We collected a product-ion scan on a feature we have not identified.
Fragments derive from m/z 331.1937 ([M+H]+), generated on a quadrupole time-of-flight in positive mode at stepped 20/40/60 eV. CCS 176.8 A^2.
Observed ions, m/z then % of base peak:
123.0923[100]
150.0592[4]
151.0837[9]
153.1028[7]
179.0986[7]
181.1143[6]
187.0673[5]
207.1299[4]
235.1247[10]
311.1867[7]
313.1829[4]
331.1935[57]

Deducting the [M+H]+ adduct from the precursor gives 331.1937 - 1.0073 = 330.1864 Da.
The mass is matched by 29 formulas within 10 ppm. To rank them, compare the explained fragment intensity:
C18H23FN4O +2.5 ppm, 90%
C13H26N6O2S +8.0 ppm, 81%
C15H24F2N4O2 -0.9 ppm, 79%
C16H28FN2O2P -2.5 ppm, 79%
We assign C18H23FN4O, which fits the MS/MS peaks best (+2.5 ppm; RDBE = 9).
Going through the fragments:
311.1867 C18H23N4O+, loss of hydrogen fluoride (FH)
235.1247 C13H16FN2O+, loss of C5H8N2
181.1143 C10H14FN2+, loss of C8H10N2O
179.0986 C10H12FN2+, loss of C8H12N2O
153.1028 C8H13N2O+, loss of C10H11FN2
Fragment-to-structure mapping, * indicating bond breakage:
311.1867 *c1cccc(N2CCCC2)c1NC(=O)C(C)n1nc(C)cc1C
235.1247 *C(C)C(=O)Nc1c(F)cccc1N1CCCC1
181.1143 *Nc1c(F)cccc1N1CCCC1
179.0986 *Nc1c(F)cccc1N1CCCC1
The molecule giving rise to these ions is c1(C)cc(C)nn1C(C)C(=O)Nc1c(F)cccc1N1CCCC1 (C18H23FN4O).
